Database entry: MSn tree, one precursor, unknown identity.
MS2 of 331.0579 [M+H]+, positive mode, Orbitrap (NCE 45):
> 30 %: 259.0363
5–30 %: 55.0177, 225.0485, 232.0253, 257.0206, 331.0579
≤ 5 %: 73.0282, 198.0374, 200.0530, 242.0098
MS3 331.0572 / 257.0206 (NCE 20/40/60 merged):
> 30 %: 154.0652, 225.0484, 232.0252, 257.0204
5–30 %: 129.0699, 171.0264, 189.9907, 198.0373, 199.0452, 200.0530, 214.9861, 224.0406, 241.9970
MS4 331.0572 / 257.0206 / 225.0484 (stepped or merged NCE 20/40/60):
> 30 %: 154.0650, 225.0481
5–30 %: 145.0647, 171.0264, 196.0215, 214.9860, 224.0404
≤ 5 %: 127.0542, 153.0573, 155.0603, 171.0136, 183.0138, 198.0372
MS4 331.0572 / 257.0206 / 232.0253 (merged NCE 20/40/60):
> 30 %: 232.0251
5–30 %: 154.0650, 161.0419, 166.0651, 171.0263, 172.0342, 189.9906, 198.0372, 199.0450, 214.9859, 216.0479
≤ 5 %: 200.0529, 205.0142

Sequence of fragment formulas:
C16H15N2O2S2+, minus C3H6O2 gives C13H9N2S2+, minus S gives C13H9N2S+
formula: C16H14N2O2S2
smiles: Cc1ccc(-c2csc3ncnc(SCCC(=O)O)c23)cc1
name: TTP 22
